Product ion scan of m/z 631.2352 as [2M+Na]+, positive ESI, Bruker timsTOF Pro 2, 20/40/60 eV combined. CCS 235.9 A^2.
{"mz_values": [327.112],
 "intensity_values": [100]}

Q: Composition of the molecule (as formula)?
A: C16H17FN2O3
